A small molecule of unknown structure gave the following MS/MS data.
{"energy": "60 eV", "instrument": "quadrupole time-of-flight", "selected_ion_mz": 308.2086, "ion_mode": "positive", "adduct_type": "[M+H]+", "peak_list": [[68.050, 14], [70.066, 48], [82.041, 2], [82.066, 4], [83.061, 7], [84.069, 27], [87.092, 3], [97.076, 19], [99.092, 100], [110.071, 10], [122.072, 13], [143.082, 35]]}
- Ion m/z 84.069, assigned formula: C4H8N2+
- What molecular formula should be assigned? C15H25N5O2
- Name: 2-methylpropyl 4-[(3-cyclopropyl-1H-1,2,4-triazol-5-yl)methyl]piperazine-1-carboxylate
- Give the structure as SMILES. CC(C)COC(=O)N1CCN(Cc2nc(C3CC3)n[nH]2)CC1
